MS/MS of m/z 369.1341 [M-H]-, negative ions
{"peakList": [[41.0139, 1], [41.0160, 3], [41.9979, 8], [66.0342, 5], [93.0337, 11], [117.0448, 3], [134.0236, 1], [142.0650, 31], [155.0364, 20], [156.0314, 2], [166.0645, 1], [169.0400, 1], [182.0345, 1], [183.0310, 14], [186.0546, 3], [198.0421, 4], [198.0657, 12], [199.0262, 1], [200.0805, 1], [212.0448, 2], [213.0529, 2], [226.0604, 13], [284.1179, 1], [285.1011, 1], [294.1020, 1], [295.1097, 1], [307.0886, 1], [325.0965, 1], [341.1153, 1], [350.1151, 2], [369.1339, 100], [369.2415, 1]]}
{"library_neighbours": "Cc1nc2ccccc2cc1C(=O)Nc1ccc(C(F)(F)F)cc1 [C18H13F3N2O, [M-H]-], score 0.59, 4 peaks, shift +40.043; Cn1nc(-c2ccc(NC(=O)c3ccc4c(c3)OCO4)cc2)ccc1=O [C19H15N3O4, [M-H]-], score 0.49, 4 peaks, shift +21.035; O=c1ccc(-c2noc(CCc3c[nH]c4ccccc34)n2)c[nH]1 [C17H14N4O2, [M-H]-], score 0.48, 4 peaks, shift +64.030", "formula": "C22H18N4O2", "precursor_ion": "C22H17N4O2-", "smiles": "n1(C)nc(-c2ccccc2NC(=O)c2ccc(-n3cccc3)cc2)ccc1=O", "instrument": "Orbitrap ID-X", "collision_energy": "merged NCE 20/45/60"}
